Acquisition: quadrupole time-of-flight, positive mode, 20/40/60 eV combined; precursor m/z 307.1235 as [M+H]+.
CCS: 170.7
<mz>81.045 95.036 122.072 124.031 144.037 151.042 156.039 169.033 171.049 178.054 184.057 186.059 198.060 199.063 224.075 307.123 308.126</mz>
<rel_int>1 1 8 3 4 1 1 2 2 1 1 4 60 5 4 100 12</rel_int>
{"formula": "C12H12F2N8", "smiles": "Cc1nc(C2CN(c3cc(C(F)F)nc4ncnn34)C2)n[nH]1", "name": "3-{1-[5-(difluoromethyl)-[1,2,4]triazolo[1,5-a]pyrimidin-7-yl]azetidin-3-yl}-5-methyl-1H-1,2,4-triazole"}
